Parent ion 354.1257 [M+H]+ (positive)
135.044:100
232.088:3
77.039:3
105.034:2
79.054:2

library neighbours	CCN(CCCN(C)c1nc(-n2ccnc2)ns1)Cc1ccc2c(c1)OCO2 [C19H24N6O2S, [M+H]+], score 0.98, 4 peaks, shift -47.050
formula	C19H16FN3O3
precursor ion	C19H17FN3O3+
rdbe	13
smiles	Cc1ccc(-n2ccnc(NCc3ccc4c(c3)OCO4)c2=O)cc1F
instrument	Bruker timsTOF Pro 2
collision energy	40 eV
ccs	186.0
